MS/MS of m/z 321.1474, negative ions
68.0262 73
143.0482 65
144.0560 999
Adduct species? [M-H]-
What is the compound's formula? C17H18N6O
Assign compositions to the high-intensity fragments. 144.0560 C8H6N3-, 68.0262 C2H2N3-
How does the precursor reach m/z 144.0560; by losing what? C9H11N3O
Deduced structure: Cn1ncc2c1CCCC2NC(=O)c1ccc(-n2cncn2)cc1
Name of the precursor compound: N-(1-methyl-4,5,6,7-tetrahydro-1H-indazol-4-yl)-4-(1H-1,2,4-triazol-1-yl)benzamide
Instrument: Bruker timsTOF Pro 2
Energy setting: 40 eV
Collision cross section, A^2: 185.8
